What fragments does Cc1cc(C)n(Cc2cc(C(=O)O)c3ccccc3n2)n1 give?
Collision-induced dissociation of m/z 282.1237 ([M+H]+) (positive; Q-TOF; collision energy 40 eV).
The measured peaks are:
(103.0549,96),
(109.0767,81),
(115.0548,91),
(128.0500,99),
(130.0659,445),
(140.0502,1000),
(142.0657,106),
(146.0613,24),
(158.0608,90),
(168.0461,34),
(174.0560,50),
(186.0557,472)
Collision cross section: 165.1
